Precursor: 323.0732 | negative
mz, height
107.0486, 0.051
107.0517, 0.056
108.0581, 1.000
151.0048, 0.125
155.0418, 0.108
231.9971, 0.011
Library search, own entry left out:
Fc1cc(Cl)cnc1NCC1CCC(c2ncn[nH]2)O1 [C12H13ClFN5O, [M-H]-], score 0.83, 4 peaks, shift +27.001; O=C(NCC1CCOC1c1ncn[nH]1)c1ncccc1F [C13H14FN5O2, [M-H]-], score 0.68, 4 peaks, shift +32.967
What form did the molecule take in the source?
[M-H]-
Top-ranked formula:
C14H14ClFN4O2
Give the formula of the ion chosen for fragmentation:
C14H13ClFN4O2-
What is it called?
3-chloro-2-fluoro-N-{[(2S,3S)-2-(1H-1,2,4-triazol-5-yl)oxolan-3-yl]methyl}benzamide
Suggested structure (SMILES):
O=C(NCC1CCOC1c1ncn[nH]1)c1cccc(Cl)c1F
Instrument:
Bruker timsTOF Pro 2
CE:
60 eV
Collision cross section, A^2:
171.4
